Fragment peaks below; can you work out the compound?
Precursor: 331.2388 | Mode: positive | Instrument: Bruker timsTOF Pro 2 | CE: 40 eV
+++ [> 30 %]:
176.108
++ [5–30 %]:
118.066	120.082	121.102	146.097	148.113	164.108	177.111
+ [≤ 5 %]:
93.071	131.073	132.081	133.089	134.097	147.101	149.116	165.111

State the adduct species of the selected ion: [M+H]+. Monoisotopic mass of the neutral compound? 330.2307. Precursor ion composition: C20H31N2O2+. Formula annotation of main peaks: 176.108 C11H14NO+; 164.108 C10H14NO+; 148.113 C10H14N+; 146.097 C10H12N+; 131.073 C9H9N+; 121.102 C9H13+; 120.082 C8H10N+; 118.066 C8H8N+. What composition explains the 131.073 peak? C9H9N+. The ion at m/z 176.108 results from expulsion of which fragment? C9H17NO. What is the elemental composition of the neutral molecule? C20H30N2O2. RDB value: 7. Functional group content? amide, aniline nitrogen, benzene ring, morpholine. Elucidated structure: O=C(CCC1CCCCC1)NCc1ccccc1N1CCOCC1.
